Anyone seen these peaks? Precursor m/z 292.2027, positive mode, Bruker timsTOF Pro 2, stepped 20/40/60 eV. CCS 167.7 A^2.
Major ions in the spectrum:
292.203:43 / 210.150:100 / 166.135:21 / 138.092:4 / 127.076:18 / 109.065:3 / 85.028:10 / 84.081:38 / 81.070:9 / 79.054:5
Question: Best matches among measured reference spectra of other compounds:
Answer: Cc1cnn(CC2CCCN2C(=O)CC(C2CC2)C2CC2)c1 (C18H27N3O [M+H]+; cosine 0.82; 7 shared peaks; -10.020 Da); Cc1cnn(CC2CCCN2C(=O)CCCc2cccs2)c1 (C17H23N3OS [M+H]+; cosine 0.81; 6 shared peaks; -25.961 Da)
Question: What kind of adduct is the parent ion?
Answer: [M+H]+
Question: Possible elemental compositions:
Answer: C9H25N9S (+0.2 ppm), C13H26FN3O3 (-1.4 ppm), C16H25N3O2 (+2.6 ppm), C15H30ClNO2 (-3.7 ppm); 9 CHNOPSFCl formulas within 10 ppm
Question: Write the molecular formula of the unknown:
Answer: C16H25N3O2
Question: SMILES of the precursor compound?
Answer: Cc1cnn(CC2CCCN2C(=O)CCC2CCCO2)c1
